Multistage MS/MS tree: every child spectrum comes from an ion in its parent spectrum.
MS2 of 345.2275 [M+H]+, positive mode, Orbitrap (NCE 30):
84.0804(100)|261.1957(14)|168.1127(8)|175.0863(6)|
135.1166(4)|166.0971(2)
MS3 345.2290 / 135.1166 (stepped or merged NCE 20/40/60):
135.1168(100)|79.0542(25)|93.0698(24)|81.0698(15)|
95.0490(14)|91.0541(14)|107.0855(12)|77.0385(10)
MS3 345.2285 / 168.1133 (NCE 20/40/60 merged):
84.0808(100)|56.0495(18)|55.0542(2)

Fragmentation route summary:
C19H29N4O2+, minus C9H14N4O2 gives C10H15+
C19H29N4O2+, minus C11H15NO gives C8H14N3O+
Anyone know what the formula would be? C19H28N4O2
Proposed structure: Cc1noc(C2CCCCN2C(=O)NC2CC3CC2C2CCCC32)n1
